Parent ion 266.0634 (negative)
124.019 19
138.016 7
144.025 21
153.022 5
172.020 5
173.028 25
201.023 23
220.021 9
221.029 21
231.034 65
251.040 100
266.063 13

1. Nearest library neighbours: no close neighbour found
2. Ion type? [M-H]-
3. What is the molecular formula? C13H11F2NO3
4. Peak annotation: 251.040 C12H7F2NO3-; 231.034 C12H6FNO3-; 221.029 C11H5F2NO2-; 201.023 C11H4FNO2-; 173.028 C10H4FNO-
5. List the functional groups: ester, methoxy, benzene ring, aryl fluoride
6. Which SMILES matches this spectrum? COC(=O)c1c[nH]c(-c2ccc(F)cc2F)c1OC
7. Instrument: Orbitrap ID-X, MSn scans merged into one pseudo-MS2
8. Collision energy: NCE 20/30/40/60 merged
